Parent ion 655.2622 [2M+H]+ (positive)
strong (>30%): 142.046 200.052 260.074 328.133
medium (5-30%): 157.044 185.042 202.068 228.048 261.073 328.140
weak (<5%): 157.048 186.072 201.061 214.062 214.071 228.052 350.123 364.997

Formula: C16H19F2NO4
Smiles: c1c(F)ccc(F)c1C(NC(=O)COC1CCCC1)C(=O)OC
Name: methyl 2-[2-(cyclopentyloxy)acetamido]-2-(2,5-difluorophenyl)acetate
Instrument: Bruker timsTOF Pro 2
Collision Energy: stepped 20/40/60 eV
Ccs: 258.4
